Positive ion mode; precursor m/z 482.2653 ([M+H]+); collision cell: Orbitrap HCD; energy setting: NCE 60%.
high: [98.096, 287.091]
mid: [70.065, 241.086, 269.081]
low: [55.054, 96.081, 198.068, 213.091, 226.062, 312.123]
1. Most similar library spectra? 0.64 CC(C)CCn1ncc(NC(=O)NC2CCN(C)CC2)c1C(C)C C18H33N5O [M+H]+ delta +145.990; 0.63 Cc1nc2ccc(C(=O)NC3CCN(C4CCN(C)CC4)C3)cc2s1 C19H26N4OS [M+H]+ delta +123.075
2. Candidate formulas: C27H35N3O5 (+0.7 ppm), C21H41Cl2N5O3 (-1.3 ppm), C20H37F6N3OS (+3.9 ppm); 66 CHNOPSFCl formulas within 5 ppm
3. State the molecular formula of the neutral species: C27H35N3O5
4. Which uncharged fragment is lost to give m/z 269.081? C11H23N3O
5. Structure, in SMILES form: CCC(=O)N1CCOc2c(cc(-c3cc(OC)cc(OC)c3)cc2C(=O)NC2CCCN(C)C2)C1
